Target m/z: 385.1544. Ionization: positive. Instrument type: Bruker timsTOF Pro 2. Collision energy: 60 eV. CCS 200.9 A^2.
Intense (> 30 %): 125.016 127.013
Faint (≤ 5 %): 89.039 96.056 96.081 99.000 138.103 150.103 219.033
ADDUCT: [M+H]+
FORMULA: C19H21ClN6O
SMILES: C(=O)(NCc1nnc2n1CCCCC2)c1cnn(Cc2ccccc2Cl)c1
